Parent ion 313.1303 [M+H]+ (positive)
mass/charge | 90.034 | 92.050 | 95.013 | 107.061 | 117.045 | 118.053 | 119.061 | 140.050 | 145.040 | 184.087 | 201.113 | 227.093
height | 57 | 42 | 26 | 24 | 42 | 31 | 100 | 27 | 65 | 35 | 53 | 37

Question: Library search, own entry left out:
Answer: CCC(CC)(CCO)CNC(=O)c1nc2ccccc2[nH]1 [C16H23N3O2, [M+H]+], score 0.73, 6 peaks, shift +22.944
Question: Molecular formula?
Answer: C16H16N4O3
Question: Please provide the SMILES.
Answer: O=C(Nc1cccc(-c2nc(C3CC3)n[nH]2)c1)C1(C(=O)O)CC1
Question: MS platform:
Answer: Bruker timsTOF Pro 2
Question: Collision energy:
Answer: 60 eV
Question: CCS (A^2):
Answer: 181.5
